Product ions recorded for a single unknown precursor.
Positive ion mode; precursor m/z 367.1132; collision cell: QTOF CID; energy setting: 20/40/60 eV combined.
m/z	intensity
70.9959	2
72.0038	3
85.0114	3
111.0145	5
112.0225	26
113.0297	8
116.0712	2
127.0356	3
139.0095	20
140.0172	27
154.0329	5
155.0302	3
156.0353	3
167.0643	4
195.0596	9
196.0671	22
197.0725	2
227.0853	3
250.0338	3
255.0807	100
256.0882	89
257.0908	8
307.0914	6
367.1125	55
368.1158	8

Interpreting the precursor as [M+H]+ gives M = 367.1132 - 1.0073, i.e. 366.1059 Da.
Mass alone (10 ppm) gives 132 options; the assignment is C17H19FN2O4S, error +2.6 ppm, RDBE 9.
Product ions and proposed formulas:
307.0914 C15H16FN2O2S+, loss of C2H4O2
227.0853 C10H15N2O2S+, loss of C7H5FO2
167.0643 C8H11N2S+, loss of C9H9FO4
Annotated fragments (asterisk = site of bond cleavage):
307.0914 *C(C)(C)NC(=O)c1sc(COc2ccc(F)cc2)nc1C
227.0853 *Cc1nc(C)c(C(=O)NC(C)(C)C(*)=O)s1
Everything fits methyl 2-({2-[(4-fluorophenoxy)methyl]-4-methyl-1,3-thiazol-5-yl}formamido)-2-methylpropanoate, C17H19FN2O4S, SMILES COC(=O)C(C)(C)NC(=O)c1sc(COc2ccc(F)cc2)nc1C.
